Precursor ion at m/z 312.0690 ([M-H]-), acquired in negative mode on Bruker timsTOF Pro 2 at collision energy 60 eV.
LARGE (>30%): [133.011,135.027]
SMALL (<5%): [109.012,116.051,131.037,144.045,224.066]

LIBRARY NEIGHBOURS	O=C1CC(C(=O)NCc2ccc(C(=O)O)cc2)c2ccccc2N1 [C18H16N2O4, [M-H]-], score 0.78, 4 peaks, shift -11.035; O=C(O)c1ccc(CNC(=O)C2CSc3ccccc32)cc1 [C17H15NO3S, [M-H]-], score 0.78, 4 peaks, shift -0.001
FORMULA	C17H15NO3S
SMILES	O=C(O)c1cccc(CNC(=O)C2CSc3ccccc32)c1
